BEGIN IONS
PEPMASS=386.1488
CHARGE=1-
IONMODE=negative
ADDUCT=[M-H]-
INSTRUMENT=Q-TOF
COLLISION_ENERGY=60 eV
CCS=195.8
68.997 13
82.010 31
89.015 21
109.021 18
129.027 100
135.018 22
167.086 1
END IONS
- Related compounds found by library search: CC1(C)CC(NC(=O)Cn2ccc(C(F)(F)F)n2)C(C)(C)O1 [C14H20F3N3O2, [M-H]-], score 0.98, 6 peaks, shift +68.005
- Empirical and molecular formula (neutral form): C21H20F3N3O
- Formula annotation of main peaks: 135.018 C4H2F3N2-; 129.027 C5H3F2N2-; 109.021 C5H2FN2-; 89.015 C5HN2-; 68.997 CF3-
- SMILES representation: O=C(Cn1ccc(C(F)(F)F)n1)NCCC(c1ccccc1)c1ccccc1
